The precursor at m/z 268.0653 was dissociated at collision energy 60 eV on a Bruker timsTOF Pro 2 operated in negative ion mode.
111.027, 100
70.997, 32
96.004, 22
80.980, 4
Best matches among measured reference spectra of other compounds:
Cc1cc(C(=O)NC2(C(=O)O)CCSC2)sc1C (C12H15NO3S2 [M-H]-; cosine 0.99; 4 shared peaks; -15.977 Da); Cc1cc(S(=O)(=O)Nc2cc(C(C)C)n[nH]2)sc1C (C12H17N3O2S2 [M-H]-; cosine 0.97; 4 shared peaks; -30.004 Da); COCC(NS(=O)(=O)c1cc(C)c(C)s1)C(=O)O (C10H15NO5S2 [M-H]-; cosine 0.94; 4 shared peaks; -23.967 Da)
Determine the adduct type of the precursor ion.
[M-H]-
Formula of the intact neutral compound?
C12H15NO4S
Fragment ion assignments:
111.027 C6H7S-, 96.004 C5H4S-
Give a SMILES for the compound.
Cc1scc(C(=O)N2CCOCC2C(=O)O)c1C
